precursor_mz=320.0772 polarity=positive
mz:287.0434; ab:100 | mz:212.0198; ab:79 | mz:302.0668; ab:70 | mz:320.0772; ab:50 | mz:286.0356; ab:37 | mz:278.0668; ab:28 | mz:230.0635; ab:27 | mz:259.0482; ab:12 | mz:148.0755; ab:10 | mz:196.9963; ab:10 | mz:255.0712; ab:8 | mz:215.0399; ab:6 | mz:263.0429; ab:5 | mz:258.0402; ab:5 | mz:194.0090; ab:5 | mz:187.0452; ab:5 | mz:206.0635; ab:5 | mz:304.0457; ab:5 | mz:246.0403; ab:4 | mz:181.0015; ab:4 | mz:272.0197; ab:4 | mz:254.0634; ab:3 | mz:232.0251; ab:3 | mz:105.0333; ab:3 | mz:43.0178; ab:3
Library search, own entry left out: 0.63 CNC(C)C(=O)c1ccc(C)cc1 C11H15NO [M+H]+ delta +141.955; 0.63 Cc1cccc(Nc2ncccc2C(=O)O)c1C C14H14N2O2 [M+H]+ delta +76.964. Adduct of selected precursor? [M+H]+. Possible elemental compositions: C16H17NO2S2 (-0.5 ppm), C10H16F3NO5S (-0.6 ppm), C7H19FN5O2PS2 (-0.8 ppm), C14H11F2N5S (-1.3 ppm), C13H18FNO3S2 (-4.0 ppm); 34 CHNOPSFCl formulas within 5 ppm. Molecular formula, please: C16H17NO2S2. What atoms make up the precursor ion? C16H18NO2S2+. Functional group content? ketone, methoxy, thioether, benzene ring, pyridine. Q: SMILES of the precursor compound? COc1ccc(-n2c(C)cc(SC)c(C(C)=O)c2=S)cc1. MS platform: Orbitrap ID-X. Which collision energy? NCE 45%.
